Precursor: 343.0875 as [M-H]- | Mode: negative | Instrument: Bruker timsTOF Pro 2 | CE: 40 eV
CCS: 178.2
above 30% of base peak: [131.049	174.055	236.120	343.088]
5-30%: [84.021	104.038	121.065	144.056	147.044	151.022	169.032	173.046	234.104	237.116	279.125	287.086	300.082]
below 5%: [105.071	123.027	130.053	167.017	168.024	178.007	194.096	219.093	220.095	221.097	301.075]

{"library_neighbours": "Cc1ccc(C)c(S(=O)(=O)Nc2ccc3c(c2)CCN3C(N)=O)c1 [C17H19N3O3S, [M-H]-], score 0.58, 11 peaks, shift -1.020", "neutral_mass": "344.0943", "formula": "C16H16N4O3S", "fragments": "173.046 C8H5N4O-; 169.032 C8H9O2S-; 151.022 C8H7OS-; 144.056 C8H6N3-; 84.021 C2H2N3O-", "groups": "aniline nitrogen; sulfonamide; benzene ring", "smiles": "Cc1ccc(C)c(S(=O)(=O)Nc2cccc(-n3cn[nH]c3=O)c2)c1"}
